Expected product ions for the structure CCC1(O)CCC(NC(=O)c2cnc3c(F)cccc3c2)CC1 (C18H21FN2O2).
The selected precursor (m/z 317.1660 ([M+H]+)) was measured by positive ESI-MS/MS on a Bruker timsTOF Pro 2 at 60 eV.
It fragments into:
productMz = [146.0408, 128.0503, 148.0567, 191.0625, 164.0513, 176.0514, 101.0396, 126.0347]
RelativeIntensity = [1.00, 0.60, 0.48, 0.31, 0.23, 0.15, 0.14, 0.09]
assignment = ["C9H5FN+", "", "C9H7FN+", "C10H8FN2O+", "", "C10H7FNO+", "", ""]
Collision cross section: 181.9
